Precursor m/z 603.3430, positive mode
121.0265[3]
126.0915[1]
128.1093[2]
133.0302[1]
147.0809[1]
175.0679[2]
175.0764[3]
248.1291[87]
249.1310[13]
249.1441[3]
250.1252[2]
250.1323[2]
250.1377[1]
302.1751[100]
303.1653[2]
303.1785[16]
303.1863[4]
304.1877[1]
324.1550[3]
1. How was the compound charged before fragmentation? [2M+H]+
2. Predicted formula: C18H23NO3
3. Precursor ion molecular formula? C36H47N2O6+
4. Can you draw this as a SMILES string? O=C(c1ccccc1OCC1CC1)N1CCC2(CCOC2)C1
5. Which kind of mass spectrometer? Bruker timsTOF Pro 2
6. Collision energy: stepped 20/40/60 eV
7. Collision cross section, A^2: 247.1
